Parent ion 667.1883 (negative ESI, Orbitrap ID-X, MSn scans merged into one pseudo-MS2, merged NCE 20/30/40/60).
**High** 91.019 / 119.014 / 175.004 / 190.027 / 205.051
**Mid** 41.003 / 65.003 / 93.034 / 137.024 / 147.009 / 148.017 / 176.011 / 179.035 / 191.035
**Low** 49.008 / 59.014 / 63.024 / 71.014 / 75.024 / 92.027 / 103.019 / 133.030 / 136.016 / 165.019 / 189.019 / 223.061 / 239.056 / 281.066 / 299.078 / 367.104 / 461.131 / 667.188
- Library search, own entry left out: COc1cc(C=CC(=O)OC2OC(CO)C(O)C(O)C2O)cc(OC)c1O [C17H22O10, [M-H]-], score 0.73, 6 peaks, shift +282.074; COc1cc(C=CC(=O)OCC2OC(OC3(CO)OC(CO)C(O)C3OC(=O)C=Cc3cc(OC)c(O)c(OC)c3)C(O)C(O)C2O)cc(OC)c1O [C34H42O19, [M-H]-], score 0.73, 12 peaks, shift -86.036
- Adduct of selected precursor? [M-H]-
- Based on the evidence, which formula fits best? C30H36O17
- Is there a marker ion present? 179.035 = caffeate
- Natural-product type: Shikimates and Phenylpropanoids / Phenylpropanoids (C6-C3) / Cinnamic acids and derivatives
- Predicted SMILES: COc1cc(C=CC(=O)OC2C(O)C(CO)OC2(CO)OC2OC(COC(=O)c3ccc(O)cc3)C(O)C(O)C2O)cc(OC)c1O
- Name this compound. Tenuifoliside B
- It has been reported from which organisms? Polygala tenuifolia, Polygala sibirica and 1 more
